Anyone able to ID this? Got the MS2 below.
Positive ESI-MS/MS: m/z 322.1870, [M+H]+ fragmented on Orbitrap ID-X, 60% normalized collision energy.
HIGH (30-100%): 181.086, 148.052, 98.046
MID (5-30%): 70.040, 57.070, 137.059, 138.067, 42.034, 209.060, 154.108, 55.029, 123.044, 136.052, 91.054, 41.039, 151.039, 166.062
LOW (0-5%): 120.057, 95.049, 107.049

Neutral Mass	321.1801
Precursor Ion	C15H24N5O3+
Fragments	181.086 C10H13O3+, 98.046 C2H4N5+, 57.070 C4H9+
Diagnostic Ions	107.049 = hydroxybenzyl, 91.054 = benzyl/tropylium, 57.070 = butyl cation
Formula	C15H23N5O3
Groups	methoxy; aniline nitrogen; benzene ring
Smiles	CCCCn1nnc(NCc2cc(OC)c(OC)c(OC)c2)n1
Name	2-butyl-N-(3,4,5-trimethoxybenzyl)-2H-tetrazol-5-amine
